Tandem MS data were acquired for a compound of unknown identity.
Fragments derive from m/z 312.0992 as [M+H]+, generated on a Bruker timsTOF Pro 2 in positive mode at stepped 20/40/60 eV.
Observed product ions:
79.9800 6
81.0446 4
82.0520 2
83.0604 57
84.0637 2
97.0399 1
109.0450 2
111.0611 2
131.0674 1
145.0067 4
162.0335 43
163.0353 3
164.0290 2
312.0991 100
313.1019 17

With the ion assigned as [M+H]+, the free molecule has mass 312.0992 - 1.0073 = 311.0919.
Formula: C11H16F3N3O2S, +1.3 ppm, RDBE 4 (one of 51 candidates at 10 ppm).
Candidate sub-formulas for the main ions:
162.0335 C4H8N3O2S+, loss of C7H9F3
145.0067 C4H5N2O2S+, loss of C7H12F3N
83.0604 C4H7N2+, loss of C7H10F3NO2S
81.0446 C4H5N2+, loss of C7H12F3NO2S
79.9800 H2NO2S+, loss of C11H15F3N2
Which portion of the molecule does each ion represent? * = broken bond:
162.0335 *NS(=O)(=O)c1ccnn1C
145.0067 *S(=O)(=O)c1ccnn1C
83.0604 *c1ccnn1C
81.0446 *c1ccnn1C
ID: Cn1nccc1S(=O)(=O)NC1CCCC(C(F)(F)F)C1  FORMULA: C11H16F3N3O2S
A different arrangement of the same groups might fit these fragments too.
